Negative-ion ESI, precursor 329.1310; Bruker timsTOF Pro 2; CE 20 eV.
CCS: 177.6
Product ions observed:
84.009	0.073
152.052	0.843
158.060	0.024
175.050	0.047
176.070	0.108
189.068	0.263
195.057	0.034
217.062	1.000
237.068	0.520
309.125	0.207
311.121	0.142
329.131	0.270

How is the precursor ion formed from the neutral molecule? [M-H]-
Predicted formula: C18H19FN2O3
What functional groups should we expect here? amide, alcohol, benzene ring, aryl fluoride
Report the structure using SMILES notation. CC(=O)Nc1ccc(F)c(C(=O)NCC(O)Cc2ccccc2)c1
